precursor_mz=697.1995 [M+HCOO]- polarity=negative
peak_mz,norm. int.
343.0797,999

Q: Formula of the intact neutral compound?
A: C30H36O16
Q: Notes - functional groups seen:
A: phenol, alcohol, methoxy, glycoside, benzene ring
Q: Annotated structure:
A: COc1cc(-c2cc(=O)c3c(O)cc(OC4OC(COC5OC(C)C(O)C(O)C5O)C(O)C(O)C4O)cc3o2)cc(OC)c1OC
Q: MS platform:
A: Orbitrap ID-X
Q: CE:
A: NCE 20%
